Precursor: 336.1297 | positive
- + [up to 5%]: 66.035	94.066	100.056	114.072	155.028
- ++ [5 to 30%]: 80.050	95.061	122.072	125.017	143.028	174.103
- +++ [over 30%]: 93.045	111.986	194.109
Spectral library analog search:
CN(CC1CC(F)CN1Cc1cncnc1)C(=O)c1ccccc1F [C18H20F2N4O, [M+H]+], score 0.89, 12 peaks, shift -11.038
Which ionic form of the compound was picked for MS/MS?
[M+H]+
Neutral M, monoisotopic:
335.1216
Formulas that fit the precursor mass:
C17H22ClN3S (+0.4 ppm), C15H18FN5OS (+2.4 ppm), C11H18FN5O6 (-5.0 ppm), C15H15F2N5O2 (+9.1 ppm); 58 CHNOPSFCl formulas within 10 ppm
Identify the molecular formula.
C15H18FN5OS
Parent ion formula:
C15H19FN5OS+
Assign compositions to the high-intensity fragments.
194.109 C10H13FN3+, 111.986 C4H2NOS+, 93.045 C5H5N2+
SMILES:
CN(CC1CC(F)CN1Cc1cncnc1)C(=O)c1cscn1
Instrument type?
Bruker timsTOF Pro 2
Collision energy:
40 eV
Collision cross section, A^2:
172.1
